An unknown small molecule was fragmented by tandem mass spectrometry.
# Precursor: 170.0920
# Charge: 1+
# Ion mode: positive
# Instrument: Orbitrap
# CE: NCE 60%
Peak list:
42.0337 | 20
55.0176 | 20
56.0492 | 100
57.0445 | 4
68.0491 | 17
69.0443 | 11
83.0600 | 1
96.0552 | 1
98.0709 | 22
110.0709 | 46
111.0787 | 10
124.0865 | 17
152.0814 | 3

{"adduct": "[M+H]+", "formula": "C7H11N3O2", "smiles": "Cc1nnc(CCC(=O)O)n1C"}
